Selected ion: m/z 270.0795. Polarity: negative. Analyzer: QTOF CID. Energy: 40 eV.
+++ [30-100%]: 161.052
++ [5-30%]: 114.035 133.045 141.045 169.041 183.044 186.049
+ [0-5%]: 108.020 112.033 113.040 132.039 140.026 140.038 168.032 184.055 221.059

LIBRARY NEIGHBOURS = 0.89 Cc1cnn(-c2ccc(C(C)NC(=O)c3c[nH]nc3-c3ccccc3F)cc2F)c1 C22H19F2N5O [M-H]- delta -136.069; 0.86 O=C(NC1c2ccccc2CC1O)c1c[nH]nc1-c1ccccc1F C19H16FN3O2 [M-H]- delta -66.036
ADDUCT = [M-H]-
FORMULA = C13H10FN5O
PRECURSOR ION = C13H9FN5O-
FRAGMENTS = 183.044 C10H5N3O-, 161.052 C9H6FN2-, 141.045 C9H5N2-
SMILES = N(C(=O)c1c[nH]nc1-c1ccccc1F)c1cn[nH]c1
